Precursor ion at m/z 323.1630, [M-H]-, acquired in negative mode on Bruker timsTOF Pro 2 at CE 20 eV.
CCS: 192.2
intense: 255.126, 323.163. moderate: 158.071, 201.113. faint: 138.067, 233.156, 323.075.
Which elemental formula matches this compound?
C17H20N6O
Rings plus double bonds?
11
Which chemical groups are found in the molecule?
amide, aniline nitrogen, benzene ring, piperazine, imidazole, pyrazole
Predicted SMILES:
O=C(CCn1cccn1)N1CCN(c2nc3ccccc3[nH]2)CC1
